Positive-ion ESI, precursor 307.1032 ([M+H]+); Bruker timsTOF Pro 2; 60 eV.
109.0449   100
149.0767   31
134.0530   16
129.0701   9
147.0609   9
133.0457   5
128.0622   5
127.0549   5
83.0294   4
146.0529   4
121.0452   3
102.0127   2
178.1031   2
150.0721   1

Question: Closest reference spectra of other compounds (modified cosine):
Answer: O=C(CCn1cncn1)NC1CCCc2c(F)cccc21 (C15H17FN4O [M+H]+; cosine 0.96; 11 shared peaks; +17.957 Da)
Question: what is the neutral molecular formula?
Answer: C14H15FN4OS
Question: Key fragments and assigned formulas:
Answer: 149.0767 C10H10F+; 134.0530 C9H7F+; 109.0449 C7H6F+
Question: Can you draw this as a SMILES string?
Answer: O=C(CN1CCCC1c1cccc(F)c1)Nc1nncs1
